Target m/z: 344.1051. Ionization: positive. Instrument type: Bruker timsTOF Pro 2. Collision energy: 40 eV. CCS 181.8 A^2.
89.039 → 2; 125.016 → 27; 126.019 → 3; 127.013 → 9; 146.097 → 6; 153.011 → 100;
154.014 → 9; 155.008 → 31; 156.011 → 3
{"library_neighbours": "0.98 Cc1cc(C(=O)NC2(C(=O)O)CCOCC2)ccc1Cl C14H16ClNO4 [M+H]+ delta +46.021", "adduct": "[M+H]+", "candidate_formulas": "C19H18ClNO3 (+0.9 ppm), C9H15F6N3O4 (+3.3 ppm), C18H15F2N3S (+6.8 ppm), C14H24ClF2NS2 (-8.3 ppm), C14H16ClF2N5O (-9.7 ppm); 80 CHNOPSFCl formulas within 10 ppm", "formula": "C19H18ClNO3", "fragments": "153.011 C8H6ClO+; 146.097 C10H12N+; 125.016 C7H6Cl+", "groups": "carboxylic acid; amide; benzene ring; pyrrolidine; aryl chloride", "name": "1-(3-chloro-4-methylbenzoyl)-3-phenylpyrrolidine-3-carboxylic acid", "smiles": "Cc1ccc(C(=O)N2CCC(C(=O)O)(c3ccccc3)C2)cc1Cl"}
